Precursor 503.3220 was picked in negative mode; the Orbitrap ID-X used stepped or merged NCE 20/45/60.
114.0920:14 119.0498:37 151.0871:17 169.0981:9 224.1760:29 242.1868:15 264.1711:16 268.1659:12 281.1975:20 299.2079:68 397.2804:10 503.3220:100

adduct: [M-H]-
neutral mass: 504.3312
candidate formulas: C32H50Cl2 (+0.6 ppm), C26H48O9 (-1.1 ppm), C20H44ClF3N8O (+2.8 ppm), C27H44N4O5 (-3.8 ppm); 49 CHNOPSFCl formulas within 5 ppm
formula: C27H44N4O5
groups: amide, phenol, benzene ring
name: dihexa
smiles: CCCCCC(=O)NC(Cc1ccc(O)cc1)C(=O)NC(C(=O)NCCCCCC(N)=O)C(C)CC
